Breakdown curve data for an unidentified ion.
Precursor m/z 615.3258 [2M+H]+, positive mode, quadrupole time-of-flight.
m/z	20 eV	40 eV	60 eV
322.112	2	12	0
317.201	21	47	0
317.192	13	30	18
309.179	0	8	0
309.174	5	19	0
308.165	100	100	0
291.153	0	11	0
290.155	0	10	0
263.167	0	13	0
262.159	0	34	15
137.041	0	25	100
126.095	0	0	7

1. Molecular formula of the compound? C17H22FNO3
2. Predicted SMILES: Cc1cc(C(=O)N2CCCC(C(C)(C)C(=O)O)C2)ccc1F
